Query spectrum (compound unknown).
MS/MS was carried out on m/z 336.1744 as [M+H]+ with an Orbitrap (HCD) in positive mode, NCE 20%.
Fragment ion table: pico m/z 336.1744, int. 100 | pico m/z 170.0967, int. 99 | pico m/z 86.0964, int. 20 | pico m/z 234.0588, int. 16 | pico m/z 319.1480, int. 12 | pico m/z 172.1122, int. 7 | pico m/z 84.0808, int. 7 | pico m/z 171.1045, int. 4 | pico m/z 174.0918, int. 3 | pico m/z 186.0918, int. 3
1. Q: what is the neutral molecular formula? C17H25N3O2S
2. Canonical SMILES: CN(C)c1cccc2c(S(=O)(=O)NCCCCCN)cccc12
3. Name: Dansylcadaverine
